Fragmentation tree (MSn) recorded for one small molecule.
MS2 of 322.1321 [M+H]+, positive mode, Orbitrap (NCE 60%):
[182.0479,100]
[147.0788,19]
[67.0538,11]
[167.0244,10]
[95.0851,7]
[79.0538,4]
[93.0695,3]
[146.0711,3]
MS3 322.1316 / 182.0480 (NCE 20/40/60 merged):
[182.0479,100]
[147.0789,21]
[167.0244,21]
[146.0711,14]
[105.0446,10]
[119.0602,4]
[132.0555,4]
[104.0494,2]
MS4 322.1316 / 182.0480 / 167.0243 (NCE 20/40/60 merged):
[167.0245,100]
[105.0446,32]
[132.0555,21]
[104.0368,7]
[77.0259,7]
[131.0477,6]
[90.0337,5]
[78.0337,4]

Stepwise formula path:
C16H21ClN3O2+, minus C8H12O2 gives C8H9ClN3+, minus CH3 gives C7H6ClN3+
{"formula": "C16H20ClN3O2", "smiles": "Cn1c(NC(=O)CCC2CCOCC2)nc2c(Cl)cccc21"}
